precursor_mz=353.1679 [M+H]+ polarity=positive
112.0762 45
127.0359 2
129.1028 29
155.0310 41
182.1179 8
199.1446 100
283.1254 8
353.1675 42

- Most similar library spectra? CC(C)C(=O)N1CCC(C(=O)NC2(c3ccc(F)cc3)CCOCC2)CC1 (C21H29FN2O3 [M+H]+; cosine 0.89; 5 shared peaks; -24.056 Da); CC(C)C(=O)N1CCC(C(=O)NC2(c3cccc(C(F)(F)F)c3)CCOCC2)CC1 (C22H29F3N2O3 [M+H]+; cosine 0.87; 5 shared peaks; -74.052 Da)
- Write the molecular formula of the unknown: C18H22F2N2O3
- For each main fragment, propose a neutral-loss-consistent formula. 283.1254 C14H17F2N2O2+, 199.1446 C10H19N2O2+, 182.1179 C10H16NO2+, 155.0310 C8H5F2O+, 129.1028 C6H13N2O+, 112.0762 C6H10NO+
- What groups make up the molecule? amide; benzene ring; piperidine; aryl fluoride
- Suggested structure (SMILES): CCCC(=O)N1CCC(C(=O)NC2COc3cc(F)cc(F)c32)CC1
- Instrument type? Bruker timsTOF Pro 2
- Energy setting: 20 eV
- Collision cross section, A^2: 182.7
